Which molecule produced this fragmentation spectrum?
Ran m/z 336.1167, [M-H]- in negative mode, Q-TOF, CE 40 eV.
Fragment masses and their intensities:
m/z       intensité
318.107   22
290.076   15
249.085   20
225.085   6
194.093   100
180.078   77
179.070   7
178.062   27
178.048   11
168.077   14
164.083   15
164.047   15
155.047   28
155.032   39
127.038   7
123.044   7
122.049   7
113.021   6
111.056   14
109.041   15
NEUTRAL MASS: 337.1238
PRECURSOR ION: C16H16F2N3O3-
NEUTRAL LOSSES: H2O (water) to 318.107
FORMULA: C16H17F2N3O3
RDBE: 9
GROUPS: methoxy; benzene ring; morpholine; pyrimidine; aryl fluoride
SMILES: COCc1nc(O)cc(N2CCOC(c3ccc(F)c(F)c3)C2)n1
